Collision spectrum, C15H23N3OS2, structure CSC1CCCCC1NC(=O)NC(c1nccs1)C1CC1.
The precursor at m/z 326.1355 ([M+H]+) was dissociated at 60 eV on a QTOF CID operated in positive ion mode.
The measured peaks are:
strong (>30%): 123.0143 138.0377 136.0221
medium (5-30%): 98.0063 81.0704 105.0577 79.0545 125.0103
Collision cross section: 178.0
